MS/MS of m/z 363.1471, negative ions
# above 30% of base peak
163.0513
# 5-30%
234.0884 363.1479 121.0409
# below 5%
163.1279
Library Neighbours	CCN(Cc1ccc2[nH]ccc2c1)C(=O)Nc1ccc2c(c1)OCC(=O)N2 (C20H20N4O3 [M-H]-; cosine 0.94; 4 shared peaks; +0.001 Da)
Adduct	[M-H]-
Formula	C20H20N4O3
Name	3-ethyl-3-[(1H-indol-5-yl)methyl]-1-(3-oxo-3,4-dihydro-2H-1,4-benzoxazin-6-yl)urea
Smiles	CCN(Cc1ccc2[nH]ccc2c1)C(=O)Nc1ccc2c(c1)NC(=O)CO2
Instrument	Bruker timsTOF Pro 2
Collision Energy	20 eV
Ccs	182.9
